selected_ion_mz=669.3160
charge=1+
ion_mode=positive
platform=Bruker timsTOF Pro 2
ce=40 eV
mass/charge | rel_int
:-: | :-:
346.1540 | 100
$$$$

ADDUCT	[2M+Na]+
FORMULA	C19H21N3O2
PRECURSOR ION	C38H42N6NaO4+
